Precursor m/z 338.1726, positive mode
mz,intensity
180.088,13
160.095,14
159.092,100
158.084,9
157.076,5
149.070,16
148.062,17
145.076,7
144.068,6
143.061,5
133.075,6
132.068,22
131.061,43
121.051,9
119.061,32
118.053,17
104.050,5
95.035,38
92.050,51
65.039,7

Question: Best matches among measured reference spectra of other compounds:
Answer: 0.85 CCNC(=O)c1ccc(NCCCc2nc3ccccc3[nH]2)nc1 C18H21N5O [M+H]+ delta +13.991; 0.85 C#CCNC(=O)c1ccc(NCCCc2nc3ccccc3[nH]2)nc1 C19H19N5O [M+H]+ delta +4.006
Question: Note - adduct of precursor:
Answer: [M+H]+
Question: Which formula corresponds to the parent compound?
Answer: C17H19N7O
Question: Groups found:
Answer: methoxy; benzene ring; imidazole; pyrimidine
Question: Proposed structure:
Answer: CCC(Nc1cc(COC)nc2ncnn12)c1nc2ccccc2[nH]1
Question: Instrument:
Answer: Bruker timsTOF Pro 2
Question: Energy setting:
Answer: 60 eV
Question: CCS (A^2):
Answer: 185.4
